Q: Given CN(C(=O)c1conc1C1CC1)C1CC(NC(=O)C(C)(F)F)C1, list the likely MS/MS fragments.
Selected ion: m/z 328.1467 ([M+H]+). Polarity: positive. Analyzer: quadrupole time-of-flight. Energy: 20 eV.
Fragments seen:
108.045:14
136.040:79
162.074:20
167.083:9
193.115:36
219.114:10
328.148:100
CCS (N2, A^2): 175.1
